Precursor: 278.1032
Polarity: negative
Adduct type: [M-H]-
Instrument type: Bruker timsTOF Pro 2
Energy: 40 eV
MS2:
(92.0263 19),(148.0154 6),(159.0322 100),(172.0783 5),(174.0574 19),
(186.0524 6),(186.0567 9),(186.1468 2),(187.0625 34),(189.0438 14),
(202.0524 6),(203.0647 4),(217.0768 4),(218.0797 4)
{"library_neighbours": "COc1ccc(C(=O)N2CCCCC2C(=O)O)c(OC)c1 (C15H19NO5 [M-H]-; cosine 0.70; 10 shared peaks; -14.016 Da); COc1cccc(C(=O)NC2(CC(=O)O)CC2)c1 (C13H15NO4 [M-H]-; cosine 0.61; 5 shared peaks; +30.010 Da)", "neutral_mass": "279.1107", "candidate_formulas": "C14H17NO5 (-0.7 ppm), C15H18FNOS (+4.2 ppm), C11H18FNO6 (-4.8 ppm); 20 CHNOPSFCl formulas within 10 ppm", "formula": "C14H17NO5", "fragments": "189.0438 C10H7NO3-; 186.0567 C11H8NO2-; 174.0574 C10H8NO2-; 159.0322 C9H5NO2-; 92.0263 C6H4O-", "smiles": "COc1ccc(C(=O)N2CCCC2C(=O)O)c(OC)c1"}
